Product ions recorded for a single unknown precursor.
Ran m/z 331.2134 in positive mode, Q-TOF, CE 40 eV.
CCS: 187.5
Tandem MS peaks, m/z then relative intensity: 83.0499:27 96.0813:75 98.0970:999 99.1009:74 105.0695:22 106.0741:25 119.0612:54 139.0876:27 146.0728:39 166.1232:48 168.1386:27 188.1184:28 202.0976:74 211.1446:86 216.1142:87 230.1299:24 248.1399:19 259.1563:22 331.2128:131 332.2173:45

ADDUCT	[M+H]+
FORMULA	C18H26N4O2
SMILES	C(=O)(NC1CCN(CC2CCOC2)CC1)c1ccnc(C2CC2)n1
